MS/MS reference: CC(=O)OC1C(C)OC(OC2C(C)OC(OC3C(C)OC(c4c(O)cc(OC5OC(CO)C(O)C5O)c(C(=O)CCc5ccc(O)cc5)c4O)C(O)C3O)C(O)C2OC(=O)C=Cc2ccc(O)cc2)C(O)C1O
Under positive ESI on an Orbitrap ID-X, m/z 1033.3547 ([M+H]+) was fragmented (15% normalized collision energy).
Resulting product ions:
{"masses": [147.044, 189.076, 293.102, 335.113],
 "heights": [100, 68, 97, 52],
 "assignment": ["C9H7O2+", "C8H13O5+", "", ""]}
